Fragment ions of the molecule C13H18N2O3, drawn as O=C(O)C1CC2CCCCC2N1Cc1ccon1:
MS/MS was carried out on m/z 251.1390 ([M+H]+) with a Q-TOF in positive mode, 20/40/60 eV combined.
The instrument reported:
strong (>30%): 205.135 251.140
medium (5-30%): 182.119 81.071 125.072 136.113 155.046 82.030
weak (<5%): 79.055 123.105 109.041 109.102 94.066 91.055 154.123 88.040
Ion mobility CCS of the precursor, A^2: 153.1
